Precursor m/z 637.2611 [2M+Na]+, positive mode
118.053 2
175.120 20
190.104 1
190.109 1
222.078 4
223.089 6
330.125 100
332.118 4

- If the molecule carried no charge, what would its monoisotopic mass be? 307.1354
- What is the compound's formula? C15H21N3O2S
- Major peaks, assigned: 330.125 C15H21N3NaO2S+; 175.120 C9H16N2Na+
- 2D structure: Cc1nc(S(=O)(=O)Cc2ccccn2)n(CC(C)C)c1C
- Any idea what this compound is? 2-({[4,5-dimethyl-1-(2-methylpropyl)-1H-imidazol-2-yl]sulfonyl}methyl)pyridine
- Instrument: Bruker timsTOF Pro 2
- Energy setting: 60 eV
- CCS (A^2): 242.1
